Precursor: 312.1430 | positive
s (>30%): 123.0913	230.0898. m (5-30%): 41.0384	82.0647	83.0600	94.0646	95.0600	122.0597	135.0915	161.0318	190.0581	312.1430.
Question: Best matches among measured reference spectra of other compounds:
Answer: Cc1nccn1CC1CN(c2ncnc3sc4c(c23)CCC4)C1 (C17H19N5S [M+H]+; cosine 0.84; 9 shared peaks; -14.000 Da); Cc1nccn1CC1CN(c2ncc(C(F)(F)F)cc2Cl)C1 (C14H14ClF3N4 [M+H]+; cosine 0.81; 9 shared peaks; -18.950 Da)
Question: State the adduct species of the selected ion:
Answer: [M+H]+
Question: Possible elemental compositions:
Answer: C14H16F3N5 (-0.2 ppm), C10H22ClN5O4 (-1.0 ppm), C9H22FN7S2 (-1.6 ppm), C13H20F3NO4 (+4.1 ppm), C11H17N7O4 (+4.9 ppm); 12 CHNOPSFCl formulas within 5 ppm
Question: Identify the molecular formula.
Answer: C14H16F3N5
Question: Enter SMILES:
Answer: Cc1nc(N2CC(Cn3ccnc3C)C2)cc(C(F)(F)F)n1
Question: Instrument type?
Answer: Orbitrap ID-X
Question: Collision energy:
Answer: 45% (normalized)
